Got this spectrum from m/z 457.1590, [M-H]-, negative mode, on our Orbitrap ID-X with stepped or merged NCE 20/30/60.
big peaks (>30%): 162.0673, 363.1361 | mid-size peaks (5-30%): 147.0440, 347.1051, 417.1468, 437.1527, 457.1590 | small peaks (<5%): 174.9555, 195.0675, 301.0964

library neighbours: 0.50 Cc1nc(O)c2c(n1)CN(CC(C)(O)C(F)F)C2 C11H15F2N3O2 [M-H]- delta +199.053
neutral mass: 458.1678
formula: C22H21F3N6O2
class: Anilides
smiles: C=CC(=O)Nc1cc(C)ccc1Nc1nc(Nc2cc(OC)ncc2C)ncc1C(F)(F)F
